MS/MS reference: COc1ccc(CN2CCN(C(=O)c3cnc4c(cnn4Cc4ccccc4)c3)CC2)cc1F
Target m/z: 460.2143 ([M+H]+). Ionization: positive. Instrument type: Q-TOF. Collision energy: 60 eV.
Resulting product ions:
peak  M/Z  Rel. Int.  assignment
1  139.056  100  C8H8FO+
2  105.034  8  C7H5O+
3  77.039  8  C6H5+
4  91.054  5  C7H7+
5  109.045  3  C7H6F+
6  96.037  2  C6H5F+
